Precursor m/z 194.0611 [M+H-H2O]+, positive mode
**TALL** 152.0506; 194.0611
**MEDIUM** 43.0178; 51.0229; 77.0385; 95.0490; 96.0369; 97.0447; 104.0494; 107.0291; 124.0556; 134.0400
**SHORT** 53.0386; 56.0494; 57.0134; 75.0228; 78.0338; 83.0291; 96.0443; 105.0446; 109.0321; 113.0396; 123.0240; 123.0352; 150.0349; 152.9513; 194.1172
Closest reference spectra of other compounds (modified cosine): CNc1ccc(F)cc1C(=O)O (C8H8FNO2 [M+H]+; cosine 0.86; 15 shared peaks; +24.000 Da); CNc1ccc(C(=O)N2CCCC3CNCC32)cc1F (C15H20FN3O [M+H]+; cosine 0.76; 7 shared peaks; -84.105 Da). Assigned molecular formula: C10H10FNO3. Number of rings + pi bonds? 6. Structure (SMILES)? CC(=O)N(C)c1c(F)cccc1C(=O)O. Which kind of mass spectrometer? Orbitrap ID-X, MSn scans merged into one pseudo-MS2. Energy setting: merged NCE 20/30/40/60.
